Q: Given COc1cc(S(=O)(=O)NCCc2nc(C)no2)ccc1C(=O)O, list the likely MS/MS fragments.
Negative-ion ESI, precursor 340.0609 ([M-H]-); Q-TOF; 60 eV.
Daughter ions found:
63.9624 [16](O2S-) 91.9826 [6](CH2NO2S-) 92.0268 [22](C4H2N3-) 92.0295 [5] 97.0395 [12](C4H5N2O-) 105.0343 [10](C7H5O-) 107.0393 [100] 107.0505 [62](C7H7O-) 155.9874 [5](C4H2N3O2S-) 170.9962 [10] 171.0121 [28](C7H7O3S-) 181.9923 [5](C7H4NO3S-) 186.0179 [5]
CCS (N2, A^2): 176.8
